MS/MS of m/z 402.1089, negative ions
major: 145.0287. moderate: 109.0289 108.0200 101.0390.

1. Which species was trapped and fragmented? [M-H]-
2. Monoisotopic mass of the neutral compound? 403.1168
3. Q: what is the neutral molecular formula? C22H17N3O5
4. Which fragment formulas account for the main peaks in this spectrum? 109.0289 C6H5O2-; 108.0200 C4H2N3O-; 101.0390 C8H5-
5. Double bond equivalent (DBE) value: 16
6. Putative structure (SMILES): O=C(Nc1cnn(CC2COc3ccccc3O2)c1)c1cc(=O)c2ccccc2o1
7. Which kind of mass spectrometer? Orbitrap ID-X
8. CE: NCE 60%
